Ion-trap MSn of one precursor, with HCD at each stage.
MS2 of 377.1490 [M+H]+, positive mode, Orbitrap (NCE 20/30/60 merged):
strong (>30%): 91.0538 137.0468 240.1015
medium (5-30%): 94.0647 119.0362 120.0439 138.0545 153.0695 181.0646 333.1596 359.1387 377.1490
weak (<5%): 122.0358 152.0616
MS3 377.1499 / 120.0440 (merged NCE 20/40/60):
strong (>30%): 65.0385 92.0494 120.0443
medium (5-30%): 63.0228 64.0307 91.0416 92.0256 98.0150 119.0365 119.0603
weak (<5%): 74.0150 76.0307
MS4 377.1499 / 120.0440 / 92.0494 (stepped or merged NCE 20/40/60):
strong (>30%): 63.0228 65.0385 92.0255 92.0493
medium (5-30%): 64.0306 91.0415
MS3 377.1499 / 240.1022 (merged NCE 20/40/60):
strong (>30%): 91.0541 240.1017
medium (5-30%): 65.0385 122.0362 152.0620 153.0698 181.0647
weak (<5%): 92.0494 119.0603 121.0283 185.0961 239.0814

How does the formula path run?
C22H21N2O4+, minus C15H15NO3 gives C7H6NO+, minus CO gives C6H6N+
C22H21N2O4+, minus C7H7NO2 gives C15H14NO2+
Question: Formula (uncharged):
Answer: C22H20N2O4
Question: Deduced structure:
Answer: COc1cc(C=NNc2ccccc2C(=O)O)ccc1OCc1ccccc1
